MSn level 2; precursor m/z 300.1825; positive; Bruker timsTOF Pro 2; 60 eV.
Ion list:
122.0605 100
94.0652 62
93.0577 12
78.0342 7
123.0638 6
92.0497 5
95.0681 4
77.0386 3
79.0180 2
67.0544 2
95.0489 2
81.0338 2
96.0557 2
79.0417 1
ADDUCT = [M+H]+
FORMULA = C16H21N5O
GROUPS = methoxy; tertiary amine; aniline nitrogen; pyridine; piperidine
SMILES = COc1ccc(CN2CCC(Nc3cccnn3)CC2)cn1
